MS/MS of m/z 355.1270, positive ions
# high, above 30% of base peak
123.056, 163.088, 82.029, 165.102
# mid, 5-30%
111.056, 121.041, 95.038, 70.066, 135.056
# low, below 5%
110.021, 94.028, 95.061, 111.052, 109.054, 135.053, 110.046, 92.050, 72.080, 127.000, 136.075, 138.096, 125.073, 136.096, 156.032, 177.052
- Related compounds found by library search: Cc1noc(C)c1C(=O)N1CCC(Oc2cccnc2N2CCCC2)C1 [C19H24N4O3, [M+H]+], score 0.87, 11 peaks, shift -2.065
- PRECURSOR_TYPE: [M+Na]+
- So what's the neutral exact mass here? 332.1372
- Formulas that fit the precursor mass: C17H20N2O5 (+1.7 ppm), C14H27ClF2O2S (-3.2 ppm), C10H25N2O8P (+8.8 ppm); 61 CHNOPSFCl formulas within 10 ppm
- Formula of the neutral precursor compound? C17H20N2O5
- Precursor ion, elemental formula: C17H20N2NaO5+
- Propose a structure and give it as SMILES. c1(CNC(=O)Cc2c(C)noc2C)ccc(OC)c(C(=O)OC)c1
- Instrument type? Bruker timsTOF Pro 2
- Collision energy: 60 eV
- Collision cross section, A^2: 173.3
